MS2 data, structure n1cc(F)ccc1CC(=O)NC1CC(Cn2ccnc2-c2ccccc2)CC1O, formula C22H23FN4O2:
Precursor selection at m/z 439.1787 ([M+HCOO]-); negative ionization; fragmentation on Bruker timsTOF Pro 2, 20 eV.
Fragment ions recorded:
# m/z (Th),I(rel)
143.061,18
282.125,24
393.173,100
CCS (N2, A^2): 206.3
